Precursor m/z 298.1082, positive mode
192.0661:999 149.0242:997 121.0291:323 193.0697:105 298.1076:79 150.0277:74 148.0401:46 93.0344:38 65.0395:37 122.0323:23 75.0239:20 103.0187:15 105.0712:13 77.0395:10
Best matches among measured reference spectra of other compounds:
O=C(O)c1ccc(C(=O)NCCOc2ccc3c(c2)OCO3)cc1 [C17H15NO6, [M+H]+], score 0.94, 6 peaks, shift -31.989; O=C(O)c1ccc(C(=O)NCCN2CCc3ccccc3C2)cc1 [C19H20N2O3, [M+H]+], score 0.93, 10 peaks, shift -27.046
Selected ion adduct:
[M+H]+
Proposed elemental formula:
C17H15NO4
Assign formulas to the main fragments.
192.0661 C10H10NO3+, 149.0242 C8H5O3+, 148.0401 C8H6NO2+, 121.0291 C7H5O2+, 93.0344 C6H5O+
Compound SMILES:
O=C(O)c1cccc(C(=O)N2CCOc3ccccc3C2)c1
Instrument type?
Bruker timsTOF Pro 2
Which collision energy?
20/40/60 eV combined
Collision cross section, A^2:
167.5
